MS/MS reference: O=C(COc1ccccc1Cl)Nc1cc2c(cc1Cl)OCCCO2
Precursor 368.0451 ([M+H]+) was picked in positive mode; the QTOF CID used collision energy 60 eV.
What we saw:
dominant (> 30 %): 77.039 [C6H5+], 111.000 [C6H4Cl+], 120.045 [C7H6NO+], 136.040 [C7H6NO2+], 148.040 [C8H6NO2+], 149.048 [C8H7NO2+], 178.087 [C10H12NO2+], 206.081 [C11H12NO3+]
